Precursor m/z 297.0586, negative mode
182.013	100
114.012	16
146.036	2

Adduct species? [M-H]-. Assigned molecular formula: C12H15ClN4OS. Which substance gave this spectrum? 4-chloro-1-methyl-N-[5-(2-methylpropyl)-1,3,4-thiadiazol-2-yl]-1H-pyrrole-2-carboxamide. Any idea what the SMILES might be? CC(C)Cc1nnc(NC(=O)c2cc(Cl)cn2C)s1. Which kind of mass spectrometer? Bruker timsTOF Pro 2. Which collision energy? 40 eV. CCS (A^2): 172.7.
